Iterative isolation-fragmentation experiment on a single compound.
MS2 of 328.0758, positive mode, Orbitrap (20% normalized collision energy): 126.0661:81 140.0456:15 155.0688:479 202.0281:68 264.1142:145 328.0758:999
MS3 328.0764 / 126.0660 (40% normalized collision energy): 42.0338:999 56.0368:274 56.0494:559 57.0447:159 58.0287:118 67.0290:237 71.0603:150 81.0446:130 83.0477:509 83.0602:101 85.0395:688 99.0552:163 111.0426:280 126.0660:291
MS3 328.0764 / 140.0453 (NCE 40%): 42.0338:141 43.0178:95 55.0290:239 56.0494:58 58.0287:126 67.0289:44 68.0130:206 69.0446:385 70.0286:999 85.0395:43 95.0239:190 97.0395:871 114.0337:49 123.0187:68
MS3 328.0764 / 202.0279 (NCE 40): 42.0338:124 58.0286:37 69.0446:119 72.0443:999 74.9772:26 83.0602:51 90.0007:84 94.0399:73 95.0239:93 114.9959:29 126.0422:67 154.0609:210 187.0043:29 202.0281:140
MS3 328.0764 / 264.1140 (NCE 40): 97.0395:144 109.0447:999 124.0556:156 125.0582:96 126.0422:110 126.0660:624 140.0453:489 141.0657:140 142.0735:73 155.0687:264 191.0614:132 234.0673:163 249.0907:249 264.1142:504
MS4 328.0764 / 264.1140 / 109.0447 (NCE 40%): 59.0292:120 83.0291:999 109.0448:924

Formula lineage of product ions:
C13H15FN3O4S+, minus C8H7FO3S gives C5H8N3O+
C13H15FN3O4S+, minus C8H9FO2S gives C5H6N3O2+
C13H15FN3O4S+, minus C7H7FO gives C6H8N3O3S+
Note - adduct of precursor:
[M+H]+
What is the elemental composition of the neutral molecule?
C13H14FN3O4S
Any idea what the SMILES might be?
COc1ncc(NS(=O)(=O)Cc2ccccc2F)c(OC)n1
